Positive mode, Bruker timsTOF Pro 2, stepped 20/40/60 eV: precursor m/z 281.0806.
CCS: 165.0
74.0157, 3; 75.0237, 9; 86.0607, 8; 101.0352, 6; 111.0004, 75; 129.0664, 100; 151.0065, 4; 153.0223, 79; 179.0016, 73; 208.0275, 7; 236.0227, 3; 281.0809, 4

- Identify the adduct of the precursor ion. [M+H]+
- Best-fit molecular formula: C12H13ClN4O2
- Deduce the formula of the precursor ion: C12H14ClN4O2+
- Fragment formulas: 179.0016 C8H4ClN2O+, 153.0223 C7H6ClN2+, 111.0004 C6H4Cl+
- Substructure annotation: amide, benzene ring, aryl chloride
- Structure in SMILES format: CCNC(=O)CNc1nc(-c2cccc(Cl)c2)no1
- Identify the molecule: 2-{[3-(3-chlorophenyl)-1,2,4-oxadiazol-5-yl]amino}-N-ethylacetamide
